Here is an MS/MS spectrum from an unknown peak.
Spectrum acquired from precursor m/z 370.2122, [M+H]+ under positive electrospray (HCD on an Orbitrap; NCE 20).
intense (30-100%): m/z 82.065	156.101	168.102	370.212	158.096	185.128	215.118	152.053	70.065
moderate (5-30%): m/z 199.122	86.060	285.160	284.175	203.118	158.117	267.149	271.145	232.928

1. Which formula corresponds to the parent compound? C21H27N3O3
2. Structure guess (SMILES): CCc1cccc2c(CC(=O)N3CCC4(CC3)NC(=O)C(CC)O4)c[nH]c12
